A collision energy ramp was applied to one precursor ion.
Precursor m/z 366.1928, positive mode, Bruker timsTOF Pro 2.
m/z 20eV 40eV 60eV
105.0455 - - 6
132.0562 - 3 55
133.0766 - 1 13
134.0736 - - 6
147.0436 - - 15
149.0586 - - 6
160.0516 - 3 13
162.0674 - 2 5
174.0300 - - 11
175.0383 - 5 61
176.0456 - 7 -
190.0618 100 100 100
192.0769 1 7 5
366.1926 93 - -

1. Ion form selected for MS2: [M+H]+
2. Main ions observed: 190.0618 C9H8N3O2+, 175.0383 C8H5N3O2+, 174.0300 C8H4N3O2+, 160.0516 C8H6N3O+, 133.0766 C8H9N2+, 132.0562 C7H6N3+
3. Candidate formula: C20H23N5O2
4. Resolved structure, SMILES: n1(C)ncc2c(OC)c(C(=O)N3CC(C)CN(C)c4ccccc43)cnc21
